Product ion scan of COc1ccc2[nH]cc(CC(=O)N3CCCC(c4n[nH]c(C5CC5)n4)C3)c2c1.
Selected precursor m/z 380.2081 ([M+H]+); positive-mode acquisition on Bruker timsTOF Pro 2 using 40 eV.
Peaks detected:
145.0531 ... 45, 160.0767 ... 692,
162.1034 ... 46, 164.1192 ... 141,
176.1188 ... 22, 188.0717 ... 342,
191.1306 ... 61, 193.1456 ... 1000
